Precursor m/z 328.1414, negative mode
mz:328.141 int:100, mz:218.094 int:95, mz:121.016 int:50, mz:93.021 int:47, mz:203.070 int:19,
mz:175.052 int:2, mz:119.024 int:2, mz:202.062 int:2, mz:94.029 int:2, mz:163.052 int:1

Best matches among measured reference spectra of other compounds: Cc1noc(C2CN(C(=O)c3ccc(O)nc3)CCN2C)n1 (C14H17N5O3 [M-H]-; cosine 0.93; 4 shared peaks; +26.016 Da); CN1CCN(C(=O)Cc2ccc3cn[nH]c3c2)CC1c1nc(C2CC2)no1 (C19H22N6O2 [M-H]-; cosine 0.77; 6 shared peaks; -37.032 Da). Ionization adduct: [M-H]-. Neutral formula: C16H19N5O3. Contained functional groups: amide; tertiary amine; pyridine; piperazine. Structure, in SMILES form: CN1CCN(C(=O)c2ccc(O)nc2)CC1c1nc(C2CC2)no1. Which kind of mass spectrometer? Bruker timsTOF Pro 2. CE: 20/40/60 eV combined. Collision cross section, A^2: 191.2.
